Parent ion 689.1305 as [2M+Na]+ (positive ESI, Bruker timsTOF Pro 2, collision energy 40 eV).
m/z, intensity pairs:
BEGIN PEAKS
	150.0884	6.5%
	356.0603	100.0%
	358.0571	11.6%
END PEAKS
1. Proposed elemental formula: C13H19NO5S2
2. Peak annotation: 150.0884 C7H13NNaO+
3. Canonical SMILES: N(CCC(=O)O)(CC(C)C)C(=O)c1ccc(S(C)(=O)=O)s1
